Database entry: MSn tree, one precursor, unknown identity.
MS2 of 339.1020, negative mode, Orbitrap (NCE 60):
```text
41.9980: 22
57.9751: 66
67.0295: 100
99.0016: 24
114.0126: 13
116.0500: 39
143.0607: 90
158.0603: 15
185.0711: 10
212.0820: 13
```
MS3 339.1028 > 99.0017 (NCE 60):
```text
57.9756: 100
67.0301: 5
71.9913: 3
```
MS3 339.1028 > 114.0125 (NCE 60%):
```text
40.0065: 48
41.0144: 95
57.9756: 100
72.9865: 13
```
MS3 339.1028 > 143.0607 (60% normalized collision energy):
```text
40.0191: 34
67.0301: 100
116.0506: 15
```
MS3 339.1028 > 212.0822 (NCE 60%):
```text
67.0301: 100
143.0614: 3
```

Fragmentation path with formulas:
C16H15N6OS- -(C13H12N4O)-> C3H3N2S-
C16H15N6OS- -(C13H11N3O)-> C3H4N3S-
C16H15N6OS- -(C7H8N4OS)-> C9H7N2-
C16H15N6OS- -(C4H5N3S)-> C12H10N3O-
Adduct	[M-H]-
Formula	C16H16N6OS
Smiles	Cc1nnc(N2CC(NC(=O)c3cccc(-n4cccn4)c3)C2)s1
